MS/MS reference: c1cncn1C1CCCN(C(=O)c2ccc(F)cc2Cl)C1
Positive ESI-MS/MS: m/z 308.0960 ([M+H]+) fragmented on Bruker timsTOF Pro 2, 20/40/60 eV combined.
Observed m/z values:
* 108.9843 / 3.4%
* 128.9908 / 27.7%
* 156.9859 / 100.0%
* 240.0593 / 33.0%
* 308.0968 / 27.1%
Ion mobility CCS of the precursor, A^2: 164.7
